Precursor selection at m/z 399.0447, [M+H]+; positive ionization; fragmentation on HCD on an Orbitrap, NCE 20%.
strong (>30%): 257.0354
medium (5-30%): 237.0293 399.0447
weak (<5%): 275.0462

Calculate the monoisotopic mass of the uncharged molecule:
398.0371
Parent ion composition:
C17H14F3N2O2S2+
Exercise: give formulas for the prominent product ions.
275.0462 C11H10F3N2OS+; 257.0354 C11H8F3N2S+; 237.0293 C11H7F2N2S+
What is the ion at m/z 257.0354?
C11H8F3N2S+
Which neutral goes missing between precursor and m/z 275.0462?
C6H4OS
Identify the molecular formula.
C17H13F3N2O2S2
From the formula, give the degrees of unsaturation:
11
Identify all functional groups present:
ester, benzene ring, thiophene, thiazole, trifluoromethyl
Structure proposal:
O=C(Cc1cccs1)OC1CN(c2nc3c(C(F)(F)F)cccc3s2)C1
